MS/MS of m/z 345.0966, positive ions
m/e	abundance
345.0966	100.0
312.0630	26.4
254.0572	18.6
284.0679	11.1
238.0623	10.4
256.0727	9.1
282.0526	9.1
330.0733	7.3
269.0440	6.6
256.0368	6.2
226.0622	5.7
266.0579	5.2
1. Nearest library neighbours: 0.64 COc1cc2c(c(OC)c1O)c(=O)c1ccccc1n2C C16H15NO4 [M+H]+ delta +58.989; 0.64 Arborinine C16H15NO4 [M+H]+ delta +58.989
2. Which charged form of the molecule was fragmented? [M+H]+
3. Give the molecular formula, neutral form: C18H16O7
4. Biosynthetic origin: Polyketides; Polycyclic aromatic polyketides
5. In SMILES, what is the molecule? COc1cc2c(c(O)c1OC)C(=O)c1c(cc(C)c(O)c1OC)C2=O
6. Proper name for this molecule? Obtusin
7. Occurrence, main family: Fabaceae
8. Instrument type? Orbitrap ID-X
9. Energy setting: merged NCE 20/45/60
